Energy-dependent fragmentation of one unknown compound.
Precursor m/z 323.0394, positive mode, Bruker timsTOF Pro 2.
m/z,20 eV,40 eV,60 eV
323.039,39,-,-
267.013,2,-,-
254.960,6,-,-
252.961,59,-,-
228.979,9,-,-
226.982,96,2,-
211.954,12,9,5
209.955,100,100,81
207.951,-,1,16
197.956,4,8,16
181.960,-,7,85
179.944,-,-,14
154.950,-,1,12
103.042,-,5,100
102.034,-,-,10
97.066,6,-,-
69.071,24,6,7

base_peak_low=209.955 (C8H5BrNO+); base_peak_high=103.042 (C7H5N+)
ADDUCT: [M+H]+
FORMULA: C14H15BrN2O2
SMILES: CC(C(=O)NCc1nc2cc(Br)ccc2o1)C1CC1
